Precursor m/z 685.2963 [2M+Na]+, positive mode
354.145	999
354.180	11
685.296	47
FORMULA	C17H21N3O4
INSTRUMENT	Bruker timsTOF Pro 2
COLLISION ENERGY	stepped 20/40/60 eV
CCS	277.2
